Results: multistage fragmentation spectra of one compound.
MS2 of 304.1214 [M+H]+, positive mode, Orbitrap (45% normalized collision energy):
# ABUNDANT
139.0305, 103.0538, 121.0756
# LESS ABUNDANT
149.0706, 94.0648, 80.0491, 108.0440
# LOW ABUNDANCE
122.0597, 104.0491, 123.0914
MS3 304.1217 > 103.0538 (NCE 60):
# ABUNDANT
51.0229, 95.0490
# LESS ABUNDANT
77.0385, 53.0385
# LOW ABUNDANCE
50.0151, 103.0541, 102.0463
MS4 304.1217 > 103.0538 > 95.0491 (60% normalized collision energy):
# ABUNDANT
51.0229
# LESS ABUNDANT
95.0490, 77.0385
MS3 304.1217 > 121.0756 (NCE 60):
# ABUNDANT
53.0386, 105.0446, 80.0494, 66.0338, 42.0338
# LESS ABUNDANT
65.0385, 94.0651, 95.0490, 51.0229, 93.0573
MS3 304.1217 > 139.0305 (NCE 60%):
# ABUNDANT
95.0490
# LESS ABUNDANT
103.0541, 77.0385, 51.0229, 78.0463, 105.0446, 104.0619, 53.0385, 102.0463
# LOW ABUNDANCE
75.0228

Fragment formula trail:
C16H19ClN3O+ -(C8H12ClN3O)-> C8H7+
C16H19ClN3O+ -(C9H10ClNO)-> C7H9N2+
C16H19ClN3O+ -(C8H11N3O)-> C8H8Cl+
Question: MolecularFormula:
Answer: C16H18ClN3O
Question: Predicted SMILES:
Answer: Cn1cc(C2CC2C(=O)NCCc2ccc(Cl)cc2)cn1
